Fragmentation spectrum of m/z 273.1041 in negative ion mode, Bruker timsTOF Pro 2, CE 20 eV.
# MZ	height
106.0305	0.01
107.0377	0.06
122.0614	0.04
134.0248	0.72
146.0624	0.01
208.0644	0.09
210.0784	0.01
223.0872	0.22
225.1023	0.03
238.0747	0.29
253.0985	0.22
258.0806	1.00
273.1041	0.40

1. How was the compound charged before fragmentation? [M-H]-
2. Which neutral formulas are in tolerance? C15H15FN2O2 (-1.4 ppm), C17H19ClO (-3.9 ppm), C8H20F2N4S2 (+6.0 ppm), C14H20ClFO2 (-8.1 ppm); 26 CHNOPSFCl formulas within 10 ppm
3. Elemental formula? C15H15FN2O2
4. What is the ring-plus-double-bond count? 9
5. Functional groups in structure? amide, methoxy, aniline nitrogen, benzene ring, aryl fluoride
6. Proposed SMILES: COc1ccc(NC(=O)CNc2ccccc2F)cc1
